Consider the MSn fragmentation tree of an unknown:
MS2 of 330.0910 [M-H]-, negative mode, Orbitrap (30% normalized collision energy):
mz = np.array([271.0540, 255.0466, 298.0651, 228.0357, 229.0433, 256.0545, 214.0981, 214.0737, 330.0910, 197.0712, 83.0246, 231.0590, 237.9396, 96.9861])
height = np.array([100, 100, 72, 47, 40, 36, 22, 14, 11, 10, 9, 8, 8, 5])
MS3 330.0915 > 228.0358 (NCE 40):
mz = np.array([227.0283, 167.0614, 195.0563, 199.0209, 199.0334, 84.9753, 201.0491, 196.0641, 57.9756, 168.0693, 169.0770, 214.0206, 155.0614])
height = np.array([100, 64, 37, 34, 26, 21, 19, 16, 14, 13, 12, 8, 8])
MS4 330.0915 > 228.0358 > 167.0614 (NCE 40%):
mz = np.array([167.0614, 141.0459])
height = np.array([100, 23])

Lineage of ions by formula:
C16H16N3O3S- -(C4H8NO2)-> C12H8N2OS-
{"formula": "C16H17N3O3S", "smiles": "COc1cccc2c1N(C(=O)c1csc(NC(C)=O)n1)CCC2"}
